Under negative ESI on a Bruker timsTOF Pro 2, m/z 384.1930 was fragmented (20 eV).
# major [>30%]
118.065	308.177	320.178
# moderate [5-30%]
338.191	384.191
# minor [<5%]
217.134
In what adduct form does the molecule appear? [M+HCOO]-. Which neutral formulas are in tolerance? C20H25N3O2 (+0.4 ppm), C14H31Cl2N5 (-2.5 ppm), C15H26ClN7 (+2.9 ppm), C18H24F3N3 (+7.6 ppm); 28 CHNOPSFCl formulas within 10 ppm. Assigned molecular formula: C20H25N3O2. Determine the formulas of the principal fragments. 338.191 C20H24N3O2-; 320.178 C20H22N3O-; 308.177 C19H22N3O-; 217.134 C13H17N2O-; 118.065 C8H8N-. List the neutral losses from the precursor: CH2O2 (formic acid from the adduct) to 338.191. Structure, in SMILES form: O=C(NCCN1CCc2ccccc2C1)NC(CO)c1ccccc1.
